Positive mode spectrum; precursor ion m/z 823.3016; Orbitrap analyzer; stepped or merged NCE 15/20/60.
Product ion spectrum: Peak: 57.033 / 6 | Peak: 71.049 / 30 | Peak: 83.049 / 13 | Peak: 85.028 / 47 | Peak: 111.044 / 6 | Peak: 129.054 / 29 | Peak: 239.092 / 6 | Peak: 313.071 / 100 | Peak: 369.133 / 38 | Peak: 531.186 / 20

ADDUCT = [M+H]+
FORMULA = C39H50O19
NP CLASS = Shikimates and Phenylpropanoids; Flavonoids
SMILES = COc1ccc(-c2oc3c(CC=C(C)C)c(OC4OC(CO)C(O)C(O)C4O)cc(O)c3c(=O)c2OC2OC(C)C(O)C(O)C2OC2OC(C)C(O)C(O)C2O)cc1
NAME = Epimedin C
